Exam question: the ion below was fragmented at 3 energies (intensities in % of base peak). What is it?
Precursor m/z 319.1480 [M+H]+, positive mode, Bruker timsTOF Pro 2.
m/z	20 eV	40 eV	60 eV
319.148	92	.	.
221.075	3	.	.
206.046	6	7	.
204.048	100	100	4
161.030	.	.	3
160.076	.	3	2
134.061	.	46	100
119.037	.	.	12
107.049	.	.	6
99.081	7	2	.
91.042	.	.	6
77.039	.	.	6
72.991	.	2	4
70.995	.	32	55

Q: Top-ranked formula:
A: C17H22N2O2S
Q: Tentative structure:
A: c1(-c2cccc(OC)c2)nc(CNC(C)C2CCCO2)cs1
